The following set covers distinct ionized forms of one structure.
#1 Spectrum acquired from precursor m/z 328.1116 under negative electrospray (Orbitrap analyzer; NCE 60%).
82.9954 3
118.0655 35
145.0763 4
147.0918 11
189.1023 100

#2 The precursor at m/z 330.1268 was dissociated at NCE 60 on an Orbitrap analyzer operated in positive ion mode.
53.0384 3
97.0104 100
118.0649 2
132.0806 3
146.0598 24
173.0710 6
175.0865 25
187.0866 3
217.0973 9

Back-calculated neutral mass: 329.1189 from 328.1116 as [M-H]-, 329.1195 from 330.1268 as [M+H]+.
1. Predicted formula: C17H19N3O2S
2. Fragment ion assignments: from the [M+H]+ precursor, 217.0973 C12H13N2O2+; 175.0865 C10H11N2O+; 173.0710 C10H9N2O+; 146.0598 C9H8NO+; 97.0104 C5H5S+
3. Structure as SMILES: CC(=O)N1CCc2ccc(NC(=O)NCc3cccs3)cc2C1
